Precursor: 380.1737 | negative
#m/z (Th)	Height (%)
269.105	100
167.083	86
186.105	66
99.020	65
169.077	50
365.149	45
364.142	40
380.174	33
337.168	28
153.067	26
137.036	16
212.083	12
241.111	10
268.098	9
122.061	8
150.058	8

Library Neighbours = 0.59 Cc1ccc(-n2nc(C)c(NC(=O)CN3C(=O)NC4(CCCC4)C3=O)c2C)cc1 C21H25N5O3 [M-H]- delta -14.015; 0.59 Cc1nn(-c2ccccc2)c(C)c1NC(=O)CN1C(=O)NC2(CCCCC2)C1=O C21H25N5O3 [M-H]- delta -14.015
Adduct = [M-H]-
Neutral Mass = 381.1801
Formula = C20H23N5O3
Fragments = 269.105 C14H13N4O2-, 186.105 C11H12N3-, 169.077 C11H9N2-, 167.083 C8H11N2O2-, 99.020 C3H3N2O2-
Smiles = CC1(C2CC2)NC(=O)N(CC(=O)NCCc2cnn(-c3ccccc3)c2)C1=O
Name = 2-(4-cyclopropyl-4-methyl-2,5-dioxoimidazolidin-1-yl)-N-[2-(1-phenyl-1H-pyrazol-4-yl)ethyl]acetamide
Instrument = Bruker timsTOF Pro 2
Collision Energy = 40 eV
Ccs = 187.9
